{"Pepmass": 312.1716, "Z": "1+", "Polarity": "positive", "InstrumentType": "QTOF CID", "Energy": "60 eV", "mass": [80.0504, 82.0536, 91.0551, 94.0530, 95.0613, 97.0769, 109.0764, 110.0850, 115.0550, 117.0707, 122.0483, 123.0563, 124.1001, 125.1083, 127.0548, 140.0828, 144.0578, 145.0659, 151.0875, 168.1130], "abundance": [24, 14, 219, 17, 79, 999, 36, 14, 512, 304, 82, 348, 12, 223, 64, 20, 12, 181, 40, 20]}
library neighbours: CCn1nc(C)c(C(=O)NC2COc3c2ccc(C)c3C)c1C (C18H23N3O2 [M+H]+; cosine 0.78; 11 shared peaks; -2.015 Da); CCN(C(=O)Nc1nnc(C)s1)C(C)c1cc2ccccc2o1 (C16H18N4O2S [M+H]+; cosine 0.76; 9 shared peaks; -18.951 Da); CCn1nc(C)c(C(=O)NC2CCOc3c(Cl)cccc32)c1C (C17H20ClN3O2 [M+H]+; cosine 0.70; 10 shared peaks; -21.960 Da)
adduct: [M+H]+
neutral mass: 311.1634
formula: C18H21N3O2
smiles: CCn1nc(C)c(C(=O)NC(C)c2cc3ccccc3o2)c1C
